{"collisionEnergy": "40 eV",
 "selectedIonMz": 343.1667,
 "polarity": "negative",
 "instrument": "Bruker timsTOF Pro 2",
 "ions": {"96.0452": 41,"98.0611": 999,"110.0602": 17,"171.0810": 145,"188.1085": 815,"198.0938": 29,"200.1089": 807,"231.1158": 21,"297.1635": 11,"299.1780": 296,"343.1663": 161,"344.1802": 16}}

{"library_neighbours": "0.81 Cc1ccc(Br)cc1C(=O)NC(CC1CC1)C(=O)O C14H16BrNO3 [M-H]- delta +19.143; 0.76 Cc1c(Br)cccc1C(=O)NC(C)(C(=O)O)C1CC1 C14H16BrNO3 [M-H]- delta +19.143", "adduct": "[M-H]-", "candidate_formulas": "C19H24N2O4 (+1.1 ppm), C12H21F5N6 (-2.4 ppm), C11H28N4O6S (+3.0 ppm), C16H28N2O4S (-8.7 ppm); 51 CHNOPSFCl formulas within 10 ppm", "formula": "C19H24N2O4", "rdbe": "9", "smiles": "C1(=O)CCCCN1Cc1ccc(C(=O)N2CCC(C(=O)O)CC2)cc1"}
